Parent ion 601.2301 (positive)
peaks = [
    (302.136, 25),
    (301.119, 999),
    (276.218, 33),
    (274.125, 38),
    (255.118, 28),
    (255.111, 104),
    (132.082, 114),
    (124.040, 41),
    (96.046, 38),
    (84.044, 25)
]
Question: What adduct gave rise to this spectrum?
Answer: [2M+H]+
Question: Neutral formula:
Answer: C16H16N2O4
Question: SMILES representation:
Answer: Cc1nc(C)c(C(=O)N2Cc3ccccc3CC2C(=O)O)o1
Question: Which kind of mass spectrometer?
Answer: Bruker timsTOF Pro 2
Question: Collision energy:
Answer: 20/40/60 eV combined
Question: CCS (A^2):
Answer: 240.8
